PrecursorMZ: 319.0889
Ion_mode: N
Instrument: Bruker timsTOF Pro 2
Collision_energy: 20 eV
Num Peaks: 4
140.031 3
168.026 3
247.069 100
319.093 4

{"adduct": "[M-H]-", "neutral_mass": "320.0972", "candidate_formulas": "C21H17ClO (-1.9 ppm), C16H17ClF4 (+2.1 ppm), C7H22ClN6O2PS (+3.3 ppm), C16H14F2N2O3 (-3.3 ppm); 70 CHNOPSFCl formulas within 10 ppm", "formula": "C16H14F2N2O3", "fragments": "247.069 C13H9F2N2O-", "smiles": "O=C(O)CCN(Cc1ccc(F)c(F)c1)C(=O)c1cccnc1"}
